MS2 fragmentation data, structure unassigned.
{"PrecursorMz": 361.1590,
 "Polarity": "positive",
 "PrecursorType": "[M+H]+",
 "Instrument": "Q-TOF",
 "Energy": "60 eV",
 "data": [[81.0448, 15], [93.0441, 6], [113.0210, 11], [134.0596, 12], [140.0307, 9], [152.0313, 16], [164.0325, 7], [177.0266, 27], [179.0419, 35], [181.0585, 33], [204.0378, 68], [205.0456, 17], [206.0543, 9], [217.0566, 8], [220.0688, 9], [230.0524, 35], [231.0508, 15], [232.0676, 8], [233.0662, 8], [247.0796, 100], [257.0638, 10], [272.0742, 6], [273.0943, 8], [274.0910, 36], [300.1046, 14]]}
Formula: C17H18F2N6O
Name: 2-{4-[1-(3,4-difluorophenyl)-1H-pyrazolo[3,4-d]pyrimidin-4-yl]piperazin-1-yl}ethan-1-ol
Smiles: OCCN1CCN(c2ncnc3c2cnn3-c2ccc(F)c(F)c2)CC1
